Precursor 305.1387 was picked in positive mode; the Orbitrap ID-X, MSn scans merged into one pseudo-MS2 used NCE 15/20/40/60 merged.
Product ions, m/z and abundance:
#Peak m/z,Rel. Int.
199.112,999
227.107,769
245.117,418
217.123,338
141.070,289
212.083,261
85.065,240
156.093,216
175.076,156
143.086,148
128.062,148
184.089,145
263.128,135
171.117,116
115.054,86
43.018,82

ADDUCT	[M+H]+
NEUTRAL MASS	304.1311
FORMULA	C17H20O5
RDBE	8
NP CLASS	Terpenoids / Sesquiterpenoids / Eremophilane sesquiterpenoids
GROUPS	ester; ketone; furan; epoxide
SMILES	CC(=O)OC1c2c(C)coc2C(=O)C23OC2CCC(C)C13C
NAME	1,10-Epoxydecompositin
MAIN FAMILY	Asteraceae
